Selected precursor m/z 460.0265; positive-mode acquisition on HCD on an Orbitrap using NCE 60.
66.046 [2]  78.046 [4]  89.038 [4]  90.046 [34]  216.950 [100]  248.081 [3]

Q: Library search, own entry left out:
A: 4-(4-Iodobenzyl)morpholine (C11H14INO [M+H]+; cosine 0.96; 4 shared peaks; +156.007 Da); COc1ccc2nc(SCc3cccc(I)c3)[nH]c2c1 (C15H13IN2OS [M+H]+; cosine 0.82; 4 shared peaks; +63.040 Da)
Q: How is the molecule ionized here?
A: [M+H]+
Q: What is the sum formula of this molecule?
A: C18H14IN5O2
Q: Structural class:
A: Organoheterocyclic compounds > Benzimidazoles
Q: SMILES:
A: CC(=O)Nc1nonc1-c1nc2ccccc2n1Cc1cccc(I)c1
Q: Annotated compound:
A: N-{4-[1-(3-iodobenzyl)-1H-benzimidazol-2-yl]-1,2,5-oxadiazol-3-yl}acetamide
